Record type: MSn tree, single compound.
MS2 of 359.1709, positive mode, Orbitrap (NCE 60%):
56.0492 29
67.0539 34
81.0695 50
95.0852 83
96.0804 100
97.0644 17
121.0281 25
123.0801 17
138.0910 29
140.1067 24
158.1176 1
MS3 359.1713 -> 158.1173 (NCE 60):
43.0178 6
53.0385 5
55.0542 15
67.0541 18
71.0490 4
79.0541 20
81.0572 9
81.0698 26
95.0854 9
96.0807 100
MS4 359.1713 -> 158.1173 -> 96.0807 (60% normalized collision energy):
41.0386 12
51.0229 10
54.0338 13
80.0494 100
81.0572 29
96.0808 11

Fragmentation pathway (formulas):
C18H23N4O4+ -(C10H7N3O2)-> C8H16NO2+ -(C2H6O2)-> C6H10N+
adduct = [M+H]+
formula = C18H22N4O4
smiles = O=C(O)CCC1CCCN(C(=O)CCn2nnc3ccccc3c2=O)C1
